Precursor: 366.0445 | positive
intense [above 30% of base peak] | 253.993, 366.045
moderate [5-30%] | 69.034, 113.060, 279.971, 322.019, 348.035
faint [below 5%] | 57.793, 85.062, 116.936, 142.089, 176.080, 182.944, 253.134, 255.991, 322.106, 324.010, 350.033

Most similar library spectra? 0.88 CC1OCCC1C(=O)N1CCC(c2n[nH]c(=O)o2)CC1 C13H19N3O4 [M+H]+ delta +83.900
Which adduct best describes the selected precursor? [M+H]+
Formula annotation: C15H16BrN3O3
So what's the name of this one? N-{[5-(3-bromophenyl)-1,2,4-oxadiazol-3-yl]methyl}-2-methyloxolane-3-carboxamide
Give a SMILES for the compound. n1c(CNC(=O)C2CCOC2C)noc1-c1cccc(Br)c1
MS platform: Bruker timsTOF Pro 2
Collision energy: 20 eV
CCS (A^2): 180.5
